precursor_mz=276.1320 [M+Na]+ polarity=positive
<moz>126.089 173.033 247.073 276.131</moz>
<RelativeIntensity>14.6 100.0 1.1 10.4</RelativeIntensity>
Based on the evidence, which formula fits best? C12H19N3O3
Best-matching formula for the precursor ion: C12H19N3NaO3+
Peak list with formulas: 173.033 C7H6N2NaO2+, 126.089 C5H13NNaO+
What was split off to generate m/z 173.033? C5H13NO
Which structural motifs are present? alcohol; urea; pyridine
Connectivity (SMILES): Cn1cccc(NC(=O)NC(C)(C)CCO)c1=O
MS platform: Bruker timsTOF Pro 2
Collision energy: 20 eV
CCS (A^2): 160.8
